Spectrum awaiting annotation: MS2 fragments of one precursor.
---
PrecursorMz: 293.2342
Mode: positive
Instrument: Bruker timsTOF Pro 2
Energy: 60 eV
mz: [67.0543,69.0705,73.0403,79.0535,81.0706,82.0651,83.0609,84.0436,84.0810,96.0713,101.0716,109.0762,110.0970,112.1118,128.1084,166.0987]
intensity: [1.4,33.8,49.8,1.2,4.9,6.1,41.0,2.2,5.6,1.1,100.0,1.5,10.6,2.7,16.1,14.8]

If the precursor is [M+H]+, then M = 293.2342 - 1.0073 = 292.2269 Da.
We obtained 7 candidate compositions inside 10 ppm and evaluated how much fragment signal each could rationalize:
C13H29FN4O2 -1.8 ppm, 70%
C16H28N4O +2.1 ppm, 98%
C14H33N2O2P -3.6 ppm, 70%
Of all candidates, C16H28N4O explains the product ions best (+2.1 ppm, RDBE 5).
Taking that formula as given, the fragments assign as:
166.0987 C8H12N3O+, loss of C8H17N
128.1084 C7H14NO+, loss of C9H15N3
110.0970 C7H12N+, loss of C9H17N3O
101.0716 C4H9N2O+, loss of C12H20N2
83.0609 C4H7N2+, loss of C12H22N2O
73.0403 C2H5N2O+, loss of C14H24N2
69.0705 C5H9+, loss of C11H20N4O
All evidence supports C16H28N4O with the connectivity O=C(NCCCn1ccnc1C)NC(C)C1CCCCC1.
